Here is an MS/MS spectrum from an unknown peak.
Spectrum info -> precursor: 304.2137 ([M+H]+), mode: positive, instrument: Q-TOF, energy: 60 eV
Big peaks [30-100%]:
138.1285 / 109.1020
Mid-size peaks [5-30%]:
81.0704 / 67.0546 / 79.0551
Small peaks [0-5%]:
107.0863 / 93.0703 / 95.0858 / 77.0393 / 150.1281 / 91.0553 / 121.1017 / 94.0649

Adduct [M+H]+ -> M = 304.2137 - 1.0073 = 303.2064 Da
8 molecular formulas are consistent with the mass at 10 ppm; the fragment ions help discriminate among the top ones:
C16H25N5O +1.7 ppm, 100%
C13H26FN5O2 -2.1 ppm, 99%
C14H30N3O2P -3.8 ppm, 99%
C13H29N5OS -9.4 ppm, 99%
Fragment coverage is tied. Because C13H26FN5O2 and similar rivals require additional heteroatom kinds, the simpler C16H25N5O is chosen (+1.7 ppm; RDBE 7).
Going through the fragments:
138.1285 C9H16N+, loss of C7H10N4O
109.1020 C8H13+, loss of C8H13N5O
81.0704 C6H9+, loss of C10H17N5O
79.0551 C6H7+, loss of C10H19N5O
67.0546 C5H7+, loss of C11H19N5O
Suggested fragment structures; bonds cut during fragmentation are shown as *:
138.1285 *C1NCCC2CCCCC21
109.1020 *CCC1CCCCC1*
81.0704 *C1CCCCC1*
79.0551 *C1CCCCC1*
What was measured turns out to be O=C(C1NCCC2CCCCC21)N1CCCn2nncc2C1, i.e. C16H25N5O.
